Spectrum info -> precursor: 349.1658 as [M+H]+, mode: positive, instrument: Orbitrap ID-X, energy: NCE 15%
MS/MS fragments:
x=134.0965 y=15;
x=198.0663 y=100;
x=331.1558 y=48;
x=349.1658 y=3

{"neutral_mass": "348.1586", "candidate_formulas": "C12H21F5N4O2 (+0.2 ppm), C20H20N4O2 (-0.3 ppm), C13H17FN10O (+4.1 ppm), C9H23ClF2N8O2 (-4.4 ppm); 31 CHNOPSFCl formulas within 5 ppm", "formula": "C20H20N4O2", "fragments": "331.1558 C20H19N4O+; 198.0663 C11H8N3O+; 134.0965 C9H12N+", "rdbe": "13", "smiles": "CC(NC(=O)c1ccc(Nc2ncccn2)cc1)C(O)c1ccccc1"}
